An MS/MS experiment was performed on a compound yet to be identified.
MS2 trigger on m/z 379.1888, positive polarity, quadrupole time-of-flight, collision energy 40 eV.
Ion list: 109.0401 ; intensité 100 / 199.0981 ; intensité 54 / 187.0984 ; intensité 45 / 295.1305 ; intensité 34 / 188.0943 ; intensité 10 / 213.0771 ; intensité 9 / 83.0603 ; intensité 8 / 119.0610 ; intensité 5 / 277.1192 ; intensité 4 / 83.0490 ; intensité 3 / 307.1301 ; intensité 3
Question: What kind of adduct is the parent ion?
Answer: [M+H]+
Question: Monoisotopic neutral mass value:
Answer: 378.1804
Question: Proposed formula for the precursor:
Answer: C20H23N6O2+
Question: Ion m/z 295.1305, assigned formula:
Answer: C15H15N6O+
Question: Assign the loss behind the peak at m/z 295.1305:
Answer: C5H8O
Question: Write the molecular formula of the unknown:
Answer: C20H22N6O2
Question: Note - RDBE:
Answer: 13
Question: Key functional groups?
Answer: amide; nitrile; benzene ring; imidazole; pyrazole
Question: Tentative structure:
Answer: n1(C2CCOCC2)nc(C)cc1C(=O)Nc1nc2cc(C#N)ccc2n1CC
